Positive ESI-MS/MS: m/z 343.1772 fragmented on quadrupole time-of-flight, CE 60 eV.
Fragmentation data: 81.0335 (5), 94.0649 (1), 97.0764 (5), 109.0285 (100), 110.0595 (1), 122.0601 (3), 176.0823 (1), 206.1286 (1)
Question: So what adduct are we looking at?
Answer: [M+H]+
Question: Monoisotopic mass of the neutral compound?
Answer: 342.1692
Question: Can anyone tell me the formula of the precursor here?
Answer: C18H23N4O3+
Question: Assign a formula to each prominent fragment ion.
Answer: 122.0601 C7H8NO+; 109.0285 C6H5O2+; 81.0335 C5H5O+
Question: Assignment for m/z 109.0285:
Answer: C6H5O2+
Question: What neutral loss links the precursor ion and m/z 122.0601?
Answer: C11H15N3O2
Question: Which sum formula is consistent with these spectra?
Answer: C18H22N4O3
Question: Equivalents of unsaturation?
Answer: 10
Question: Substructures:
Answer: amide, pyrrolidine, furan, pyrimidine
Question: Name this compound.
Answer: 6-[1-(3-methylfuran-2-carbonyl)pyrrolidin-3-yl]-2-(pyrrolidin-1-yl)pyrimidin-4-ol
Question: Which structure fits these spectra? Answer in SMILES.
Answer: Cc1ccoc1C(=O)N1CCC(c2cc(O)nc(N3CCCC3)n2)C1
